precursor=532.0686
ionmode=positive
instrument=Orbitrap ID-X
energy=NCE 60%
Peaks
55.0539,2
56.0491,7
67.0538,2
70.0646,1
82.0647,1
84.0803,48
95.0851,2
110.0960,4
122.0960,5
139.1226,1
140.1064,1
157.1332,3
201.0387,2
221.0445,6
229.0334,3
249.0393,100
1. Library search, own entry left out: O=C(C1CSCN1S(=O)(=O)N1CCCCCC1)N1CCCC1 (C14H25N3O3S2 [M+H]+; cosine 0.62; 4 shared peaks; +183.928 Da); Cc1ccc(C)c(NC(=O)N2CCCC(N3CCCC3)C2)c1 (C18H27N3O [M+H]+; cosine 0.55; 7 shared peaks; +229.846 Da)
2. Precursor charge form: [M+H]+
3. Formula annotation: C21H21F3IN3O2
4. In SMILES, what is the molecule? O=C(c1ccc(F)c(F)c1Nc1ccc(I)cc1F)N1CC(O)(C2CCCCN2)C1
5. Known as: Cobimetinib
